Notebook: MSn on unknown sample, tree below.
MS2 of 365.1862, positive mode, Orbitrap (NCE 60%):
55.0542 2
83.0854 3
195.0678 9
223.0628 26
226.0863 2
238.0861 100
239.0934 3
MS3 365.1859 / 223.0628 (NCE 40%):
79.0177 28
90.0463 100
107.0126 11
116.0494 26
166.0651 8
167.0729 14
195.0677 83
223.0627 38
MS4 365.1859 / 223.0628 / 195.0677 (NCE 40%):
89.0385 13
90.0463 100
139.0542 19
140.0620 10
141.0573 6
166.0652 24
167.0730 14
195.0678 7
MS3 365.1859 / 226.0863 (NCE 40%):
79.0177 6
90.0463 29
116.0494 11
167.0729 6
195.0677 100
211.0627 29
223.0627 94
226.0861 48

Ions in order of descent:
C22H25N2O3+, minus C8H16NO gives C14H9NO2+, minus CO gives C13H9NO+
C22H25N2O3+, minus C8H13NO gives C14H12NO2+
Q: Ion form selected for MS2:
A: [M+H]+
Q: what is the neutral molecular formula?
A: C22H24N2O3
Q: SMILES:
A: COc1ccc2oc(-c3ccc(CNC(=O)C4CCCCC4)cc3)nc2c1
